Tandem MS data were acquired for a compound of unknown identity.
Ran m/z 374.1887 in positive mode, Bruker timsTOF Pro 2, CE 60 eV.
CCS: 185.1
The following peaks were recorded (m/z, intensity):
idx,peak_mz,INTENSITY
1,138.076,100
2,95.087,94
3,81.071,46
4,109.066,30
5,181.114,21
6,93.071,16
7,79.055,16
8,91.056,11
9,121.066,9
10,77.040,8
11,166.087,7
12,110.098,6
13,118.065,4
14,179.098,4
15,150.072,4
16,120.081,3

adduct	[M+H]+
formula	C20H24FN3O3
groups	amide; imide; aniline nitrogen; benzene ring; piperazine; aryl fluoride
smiles	O=C(CN1C(=O)CC2(CCCC2)C1=O)N1CCN(c2ccccc2F)CC1
name	2-{2-[4-(2-fluorophenyl)piperazin-1-yl]-2-oxoethyl}-2-azaspiro[4.4]nonane-1,3-dione
